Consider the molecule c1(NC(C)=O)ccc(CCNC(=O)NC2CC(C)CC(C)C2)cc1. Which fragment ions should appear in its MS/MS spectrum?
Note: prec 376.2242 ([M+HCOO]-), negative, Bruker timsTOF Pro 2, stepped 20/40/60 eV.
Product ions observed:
ions = [(132.0442, 22), (135.0942, 62, "C8H11N2-"), (147.0666, 35), (147.0700, 23, "C9H9NO-"), (160.0761, 131, "C10H10NO-"), (177.1045, 154, "C10H13N2O-"), (203.0797, 29), (330.2208, 999, "C19H28N3O2-")]
Ion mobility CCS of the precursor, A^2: 189.7
